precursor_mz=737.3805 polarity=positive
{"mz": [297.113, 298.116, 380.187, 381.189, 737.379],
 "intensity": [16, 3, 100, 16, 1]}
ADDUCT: [2M+Na]+
FORMULA: C19H24FN5O
PRECURSOR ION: C38H48F2N10NaO2+
INSTRUMENT: Bruker timsTOF Pro 2
COLLISION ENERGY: stepped 20/40/60 eV
CCS: 281.9
